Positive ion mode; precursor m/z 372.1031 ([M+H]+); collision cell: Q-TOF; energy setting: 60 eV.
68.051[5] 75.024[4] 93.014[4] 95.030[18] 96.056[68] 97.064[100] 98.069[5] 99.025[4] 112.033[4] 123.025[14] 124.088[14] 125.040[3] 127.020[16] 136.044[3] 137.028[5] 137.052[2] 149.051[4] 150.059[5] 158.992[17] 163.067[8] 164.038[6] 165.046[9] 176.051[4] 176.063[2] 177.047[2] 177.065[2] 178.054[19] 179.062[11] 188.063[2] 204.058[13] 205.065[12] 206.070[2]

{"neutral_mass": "371.0951", "formula": "C15H18FN3O5S", "smiles": "Cc1cc(NS(=O)(=O)c2ccc(OCC(=O)O)c(F)c2)nn1C(C)C"}
